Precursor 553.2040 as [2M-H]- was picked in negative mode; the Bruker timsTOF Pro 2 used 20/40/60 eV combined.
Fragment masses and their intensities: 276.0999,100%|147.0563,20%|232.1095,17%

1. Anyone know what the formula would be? C13H15N3O4
2. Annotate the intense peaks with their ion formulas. 276.0999 C13H14N3O4-, 232.1095 C12H14N3O2-, 147.0563 C8H7N2O-
3. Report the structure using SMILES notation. c1cc2[nH]c(=O)n(C)c2cc1C(=O)NC(CC)C(=O)O
